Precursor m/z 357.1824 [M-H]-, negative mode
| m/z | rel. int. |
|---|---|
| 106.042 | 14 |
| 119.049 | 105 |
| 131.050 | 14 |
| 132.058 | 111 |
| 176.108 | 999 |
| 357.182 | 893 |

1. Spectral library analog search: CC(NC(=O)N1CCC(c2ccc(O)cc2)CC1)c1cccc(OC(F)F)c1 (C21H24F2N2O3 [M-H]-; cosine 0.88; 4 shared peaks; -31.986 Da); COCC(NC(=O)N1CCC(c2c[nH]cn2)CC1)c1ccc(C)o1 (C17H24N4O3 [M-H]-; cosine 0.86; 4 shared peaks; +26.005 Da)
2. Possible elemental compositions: C20H26N2O4 (+1.2 ppm), C21H22N6 (-2.6 ppm), C11H25F3N8S (+6.1 ppm); 53 CHNOPSFCl formulas within 10 ppm
3. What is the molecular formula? C20H26N2O4
4. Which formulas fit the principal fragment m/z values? 176.108 C11H14NO-; 132.058 C9H8O-; 119.049 C8H7O-
5. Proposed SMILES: c1cc(C(COC)NC(=O)N2CCC(c3ccc(O)cc3)CC2)oc1C
6. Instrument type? Bruker timsTOF Pro 2
7. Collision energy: stepped 20/40/60 eV
8. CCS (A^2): 204.3
